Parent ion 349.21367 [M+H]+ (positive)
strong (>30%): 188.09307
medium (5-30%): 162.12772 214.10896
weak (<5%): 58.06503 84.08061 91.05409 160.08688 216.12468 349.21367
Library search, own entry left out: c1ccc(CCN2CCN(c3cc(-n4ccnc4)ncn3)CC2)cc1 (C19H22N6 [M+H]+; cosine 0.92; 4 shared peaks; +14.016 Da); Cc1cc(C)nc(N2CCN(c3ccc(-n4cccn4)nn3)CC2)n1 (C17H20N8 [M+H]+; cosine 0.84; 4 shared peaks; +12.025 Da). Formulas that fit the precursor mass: C22H27F3 (-0.3 ppm), C20H24N6 (+0.4 ppm), C12H28N8O2S (+2.3 ppm), C19H28N2O4 (+4.3 ppm), C17H30F2N2OS (+4.9 ppm); 15 CHNOPSFCl formulas within 5 ppm. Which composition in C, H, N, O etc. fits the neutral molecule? C20H24N6. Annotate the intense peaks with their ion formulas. 214.10896 C11H12N5+, 188.09307 C9H10N5+, 162.12772 C11H16N+. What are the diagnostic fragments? 91.05409 = benzyl/tropylium. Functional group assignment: tertiary amine; benzene ring; piperazine; pyrazole; pyrimidine. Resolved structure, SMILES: c1ccc(CCCN2CCN(c3cc(-n4cccn4)ncn3)CC2)cc1. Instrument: Orbitrap ID-X. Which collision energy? NCE 45.
